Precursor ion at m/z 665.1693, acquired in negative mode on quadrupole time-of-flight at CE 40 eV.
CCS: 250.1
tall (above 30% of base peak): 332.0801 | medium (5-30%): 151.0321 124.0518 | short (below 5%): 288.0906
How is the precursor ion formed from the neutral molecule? [2M-H]-
Suggest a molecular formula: C16H16ClN3O3
Enter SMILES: C(=O)(O)C1CN(C(=O)c2cnn(C)c2)CC1c1ccc(Cl)cc1
